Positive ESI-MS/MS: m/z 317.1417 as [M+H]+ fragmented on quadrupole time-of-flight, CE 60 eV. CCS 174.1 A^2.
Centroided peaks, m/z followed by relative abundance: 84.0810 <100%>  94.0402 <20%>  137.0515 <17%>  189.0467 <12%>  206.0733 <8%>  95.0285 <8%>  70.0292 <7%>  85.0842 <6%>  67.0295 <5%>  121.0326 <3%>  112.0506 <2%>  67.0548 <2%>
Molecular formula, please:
C16H17FN4O2
What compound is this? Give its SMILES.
O=C1NCCCCC1Nc1nccc(Oc2ccc(F)cc2)n1
